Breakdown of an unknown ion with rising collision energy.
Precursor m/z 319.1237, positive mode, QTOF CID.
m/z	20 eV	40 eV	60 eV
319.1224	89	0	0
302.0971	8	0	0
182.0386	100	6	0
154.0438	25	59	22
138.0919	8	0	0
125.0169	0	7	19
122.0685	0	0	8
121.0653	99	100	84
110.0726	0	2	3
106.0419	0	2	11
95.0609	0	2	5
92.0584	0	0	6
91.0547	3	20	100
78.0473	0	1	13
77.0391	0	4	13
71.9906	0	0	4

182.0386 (C7H8N3OS+) rules the low-energy spectrum, and 91.0547 (C7H7+) rules the high-energy one.
Which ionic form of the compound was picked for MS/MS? [M+H]+
Empirical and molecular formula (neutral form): C15H18N4O2S
Proposed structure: c1(C2CC2)nnc(SCC(=O)NCc2cccc(OC)c2)[nH]1
